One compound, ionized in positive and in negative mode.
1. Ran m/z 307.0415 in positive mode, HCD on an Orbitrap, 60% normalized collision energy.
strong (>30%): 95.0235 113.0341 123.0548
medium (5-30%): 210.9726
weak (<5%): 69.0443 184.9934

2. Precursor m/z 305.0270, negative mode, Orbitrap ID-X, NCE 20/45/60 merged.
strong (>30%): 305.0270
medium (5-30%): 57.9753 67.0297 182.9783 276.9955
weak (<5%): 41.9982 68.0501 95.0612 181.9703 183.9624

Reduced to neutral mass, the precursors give 306.0342 from 307.0415 as [M+H]+, 306.0343 from 305.0270 as [M-H]-.
FORMULA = C13H11ClN4OS
FRAGMENTS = from the [M+H]+ precursor, 210.9726 C8H4ClN2OS+, 184.9934 C7H6ClN2S+, 123.0548 C6H7N2O+, 95.0235 C4H3N2O+, 69.0443 C3H5N2+
SMILES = CCn1nccc1C(=O)Nc1nc2c(Cl)cccc2s1
